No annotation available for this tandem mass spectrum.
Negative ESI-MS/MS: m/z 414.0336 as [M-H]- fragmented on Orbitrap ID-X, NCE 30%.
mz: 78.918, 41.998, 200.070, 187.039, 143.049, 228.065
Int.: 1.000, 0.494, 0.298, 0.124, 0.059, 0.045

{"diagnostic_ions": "78.918 = bromide; 41.998 = cyanate", "formula": "C20H18BrNO4", "smiles": "COc1ccc(Br)c(C(=O)NCC(O)c2ccc(-c3ccco3)cc2)c1"}
